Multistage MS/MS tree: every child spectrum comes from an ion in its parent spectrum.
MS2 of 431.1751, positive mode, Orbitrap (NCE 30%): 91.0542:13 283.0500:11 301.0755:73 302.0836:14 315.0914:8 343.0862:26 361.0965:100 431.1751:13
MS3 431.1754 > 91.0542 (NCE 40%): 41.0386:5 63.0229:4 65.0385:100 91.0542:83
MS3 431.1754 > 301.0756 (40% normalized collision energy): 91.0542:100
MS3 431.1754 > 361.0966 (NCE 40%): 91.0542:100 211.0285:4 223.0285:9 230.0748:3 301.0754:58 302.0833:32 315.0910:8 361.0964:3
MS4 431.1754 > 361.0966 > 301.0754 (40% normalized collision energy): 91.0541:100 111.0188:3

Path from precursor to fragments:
C21H27N4O4S+ -(C14H20N4O4S)-> C7H7+
C21H27N4O4S+ -(C7H14O2)-> C14H13N4O2S+
C21H27N4O4S+ -(C5H10)-> C16H17N4O4S+ -(C2H4O2)-> C14H13N4O2S+
Adduct: [M+H]+
Formula: C21H26N4O4S
Smiles: CCCCCOC(=O)CSc1nc2c(c(=O)n(Cc3ccccc3)c(=O)n2C)n1C
